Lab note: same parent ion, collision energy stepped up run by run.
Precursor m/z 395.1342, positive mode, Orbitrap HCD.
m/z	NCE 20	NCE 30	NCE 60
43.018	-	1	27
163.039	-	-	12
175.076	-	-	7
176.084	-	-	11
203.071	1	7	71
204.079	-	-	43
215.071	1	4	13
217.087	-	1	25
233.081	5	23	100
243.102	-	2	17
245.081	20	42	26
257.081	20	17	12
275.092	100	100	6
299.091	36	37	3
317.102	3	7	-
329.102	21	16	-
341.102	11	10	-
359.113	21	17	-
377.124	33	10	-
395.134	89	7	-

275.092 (C15H15O5+) dominates at low energy and 233.081 (C13H13O4+) at high energy.
{"adduct": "[M+H]+", "formula": "C19H22O9", "class": "Carbohydrates and carbohydrate conjugates", "np_class": "Polyketides; Chromanes; Chromones", "name": "Aloeresin B", "smiles": "c1(C)cc(O)c(C2OC(CO)C(O)C(O)C2O)c2oc(CC(C)=O)cc(=O)c12"}
